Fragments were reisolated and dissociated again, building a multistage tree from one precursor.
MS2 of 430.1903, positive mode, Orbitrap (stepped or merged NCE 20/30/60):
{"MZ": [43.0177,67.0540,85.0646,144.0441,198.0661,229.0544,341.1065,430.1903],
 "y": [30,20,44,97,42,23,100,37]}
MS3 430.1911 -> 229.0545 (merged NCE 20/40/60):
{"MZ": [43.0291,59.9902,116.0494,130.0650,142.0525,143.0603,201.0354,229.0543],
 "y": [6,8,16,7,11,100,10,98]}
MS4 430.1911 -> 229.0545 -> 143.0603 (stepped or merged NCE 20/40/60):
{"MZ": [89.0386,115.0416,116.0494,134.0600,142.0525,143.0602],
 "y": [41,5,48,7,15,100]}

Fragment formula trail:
C21H28N5O3S+ -(C10H19NO3)-> C11H9N4S+
adduct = [M+H]+
formula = C21H27N5O3S
smiles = COCCCNC(=O)CSc1nnc(-c2c[nH]c3ccccc23)n1CC1CCCO1
